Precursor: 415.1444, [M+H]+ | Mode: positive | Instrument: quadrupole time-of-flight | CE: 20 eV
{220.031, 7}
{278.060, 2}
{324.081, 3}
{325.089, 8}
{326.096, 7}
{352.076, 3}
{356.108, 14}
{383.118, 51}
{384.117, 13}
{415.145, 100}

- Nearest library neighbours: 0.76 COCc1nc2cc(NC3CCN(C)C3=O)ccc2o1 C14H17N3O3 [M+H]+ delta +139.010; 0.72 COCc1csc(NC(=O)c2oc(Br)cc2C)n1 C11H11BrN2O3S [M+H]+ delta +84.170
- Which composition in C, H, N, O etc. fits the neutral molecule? C20H22N4O4S
- Peak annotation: 383.118 C19H19N4O3S+; 356.108 C18H18N3O3S+; 326.096 C17H16N3O2S+
- Parent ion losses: CH4O (methanol) to 383.118
- Name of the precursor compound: (2R)-2-{[4-methoxy-2-(methoxymethyl)-5-methylthieno[2,3-d]pyrimidin-6-yl]formamido}-N-methyl-2-phenylacetamide
- Assigned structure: CNC(=O)C(NC(=O)c1sc2nc(COC)nc(OC)c2c1C)c1ccccc1
